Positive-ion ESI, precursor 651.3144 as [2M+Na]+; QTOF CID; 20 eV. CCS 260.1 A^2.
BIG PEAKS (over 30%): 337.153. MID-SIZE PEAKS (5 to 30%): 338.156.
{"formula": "C18H22N2O3"}
